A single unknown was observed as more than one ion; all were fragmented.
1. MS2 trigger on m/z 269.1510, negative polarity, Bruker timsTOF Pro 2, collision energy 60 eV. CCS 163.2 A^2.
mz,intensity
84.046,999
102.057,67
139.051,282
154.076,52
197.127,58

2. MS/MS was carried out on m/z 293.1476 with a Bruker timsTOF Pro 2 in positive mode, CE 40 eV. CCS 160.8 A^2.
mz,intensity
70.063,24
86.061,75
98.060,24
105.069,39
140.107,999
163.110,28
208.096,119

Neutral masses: 270.1583 from 269.1510 as [M-H]-; 270.1584 from 293.1476 as [M+Na]+.
What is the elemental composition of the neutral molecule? C13H22N2O4
Note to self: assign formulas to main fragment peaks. from the [M+Na]+ precursor, 208.096 C9H15NNaO3+; 140.107 C8H14NO+; 86.061 C4H8NO+
Suggested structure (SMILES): CC(C)C(C(=O)N(C)CCC(=O)O)N1CCCC1=O
